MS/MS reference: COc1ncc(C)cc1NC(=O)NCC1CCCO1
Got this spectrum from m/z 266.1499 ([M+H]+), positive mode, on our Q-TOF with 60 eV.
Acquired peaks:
30-100% at m/z 95.0610 [C5H7N2+]; 96.0684 [C5H8N2+]; 105.0452 [C6H5N2+]; 124.0640 [C6H8N2O+]; 150.0430 [C7H6N2O2+].
5-30% at m/z 78.0341 [C5H4N+]; 94.0526 [C5H6N2+]; 106.0527 [C6H6N2+].
CCS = 162.9
